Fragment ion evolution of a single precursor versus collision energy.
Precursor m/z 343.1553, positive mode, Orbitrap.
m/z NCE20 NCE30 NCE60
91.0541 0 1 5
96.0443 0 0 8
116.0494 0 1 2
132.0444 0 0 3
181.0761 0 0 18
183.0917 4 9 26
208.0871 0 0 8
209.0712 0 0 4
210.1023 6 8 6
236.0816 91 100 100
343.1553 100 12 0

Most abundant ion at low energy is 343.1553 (C21H19N4O+); at high energy it is 236.0816 (C14H10N3O+).
Name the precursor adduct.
[M+H]+
Main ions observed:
236.0816 C14H10N3O+
Predicted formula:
C21H18N4O
Translate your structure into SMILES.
O=C(NCc1ccccc1)Nc1c(-c2ccccc2)nc2ccccn12
Any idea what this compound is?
1-BENZYL-3-{2-PHENYLIMIDAZO[1,2-A]PYRIDIN-3-YL}UREA
